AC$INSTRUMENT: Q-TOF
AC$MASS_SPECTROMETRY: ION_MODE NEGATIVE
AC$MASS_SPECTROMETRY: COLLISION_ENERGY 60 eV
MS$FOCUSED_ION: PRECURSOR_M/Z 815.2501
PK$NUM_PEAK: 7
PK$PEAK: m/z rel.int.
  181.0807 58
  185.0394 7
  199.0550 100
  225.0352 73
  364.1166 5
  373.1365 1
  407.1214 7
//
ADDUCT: [2M-H]-
FORMULA: C18H24N4O3S2
SMILES: CCC1CCc2nc(NC(=O)NCc3ccc(S(N)(=O)=O)cc3C)sc2C1
